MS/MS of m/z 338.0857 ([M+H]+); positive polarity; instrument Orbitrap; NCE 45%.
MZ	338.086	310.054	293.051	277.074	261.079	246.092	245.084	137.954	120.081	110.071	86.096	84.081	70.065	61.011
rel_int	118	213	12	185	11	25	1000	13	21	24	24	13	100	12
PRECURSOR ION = C19H16NO3S+
FRAGMENTS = 310.054 C17H12NO3S+; 245.084 C17H11NO+
NEUTRAL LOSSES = C2H4 (ethylene) to 310.054
FORMULA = C19H15NO3S
RDBE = 13
GROUPS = benzene ring
NAME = Ezutromid
SMILES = CCS(=O)(=O)c1ccc2oc(-c3ccc4ccccc4c3)nc2c1
